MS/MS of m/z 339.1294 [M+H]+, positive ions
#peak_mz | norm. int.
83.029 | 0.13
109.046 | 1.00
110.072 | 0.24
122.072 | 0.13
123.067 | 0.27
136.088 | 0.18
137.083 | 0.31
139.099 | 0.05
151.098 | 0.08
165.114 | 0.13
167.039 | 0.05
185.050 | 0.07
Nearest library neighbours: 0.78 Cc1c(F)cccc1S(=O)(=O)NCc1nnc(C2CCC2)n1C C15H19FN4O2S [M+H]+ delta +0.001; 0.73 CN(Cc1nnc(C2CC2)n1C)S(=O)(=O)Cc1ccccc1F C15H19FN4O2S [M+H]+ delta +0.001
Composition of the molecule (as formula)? C15H19FN4O2S
Can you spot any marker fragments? 109.046 = fluorobenzyl
Detected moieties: sulfonamide; benzene ring; aryl fluoride
What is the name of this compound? N-[(5-cyclobutyl-4-methyl-4H-1,2,4-triazol-3-yl)methyl]-1-(4-fluorophenyl)methanesulfonamide
Elucidated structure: Cn1c(CNS(=O)(=O)Cc2ccc(F)cc2)nnc1C1CCC1
Which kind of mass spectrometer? Bruker timsTOF Pro 2
Energy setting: 60 eV
CCS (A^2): 176.6
